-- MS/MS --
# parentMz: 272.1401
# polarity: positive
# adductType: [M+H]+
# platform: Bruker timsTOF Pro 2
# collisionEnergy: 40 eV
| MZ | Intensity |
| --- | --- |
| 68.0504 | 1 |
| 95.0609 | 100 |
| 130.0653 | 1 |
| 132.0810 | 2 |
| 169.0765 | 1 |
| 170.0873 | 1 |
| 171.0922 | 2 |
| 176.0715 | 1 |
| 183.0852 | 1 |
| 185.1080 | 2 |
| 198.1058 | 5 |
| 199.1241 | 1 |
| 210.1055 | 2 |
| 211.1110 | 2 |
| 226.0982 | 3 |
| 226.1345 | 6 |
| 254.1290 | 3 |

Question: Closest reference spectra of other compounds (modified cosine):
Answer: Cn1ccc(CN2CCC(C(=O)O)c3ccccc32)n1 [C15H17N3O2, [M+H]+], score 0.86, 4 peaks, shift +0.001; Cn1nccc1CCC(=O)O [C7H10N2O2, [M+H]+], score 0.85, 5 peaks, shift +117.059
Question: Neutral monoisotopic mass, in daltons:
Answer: 271.1321
Question: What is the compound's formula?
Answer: C15H17N3O2
Question: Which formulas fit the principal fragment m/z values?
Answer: 226.1345 C14H16N3+; 95.0609 C5H7N2+
Question: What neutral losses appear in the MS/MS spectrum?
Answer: CH2O2 (formic acid (or H2O + CO)) to 226.1345
Question: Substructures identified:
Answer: carboxylic acid; aniline nitrogen; benzene ring; pyrazole
Question: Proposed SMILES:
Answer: Cn1ccc(CN2CCCc3c(C(=O)O)cccc32)n1
